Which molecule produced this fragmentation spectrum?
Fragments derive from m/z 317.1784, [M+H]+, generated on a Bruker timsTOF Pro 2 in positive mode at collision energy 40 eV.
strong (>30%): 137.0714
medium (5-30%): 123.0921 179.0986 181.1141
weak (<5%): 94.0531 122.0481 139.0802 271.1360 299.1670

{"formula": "C17H21FN4O", "smiles": "CC(C)c1cc(C(=O)Nc2c(F)cccc2N2CCCC2)n[nH]1"}
